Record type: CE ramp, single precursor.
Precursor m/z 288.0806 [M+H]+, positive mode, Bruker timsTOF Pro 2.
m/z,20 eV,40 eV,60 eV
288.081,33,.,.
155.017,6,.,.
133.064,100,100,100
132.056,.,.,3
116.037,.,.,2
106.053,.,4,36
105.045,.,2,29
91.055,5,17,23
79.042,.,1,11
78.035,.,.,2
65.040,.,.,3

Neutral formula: C14H13N3O2S
Identify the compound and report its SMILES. Cc1ccccc1S(=O)(=O)Nc1nc2ccccc2[nH]1
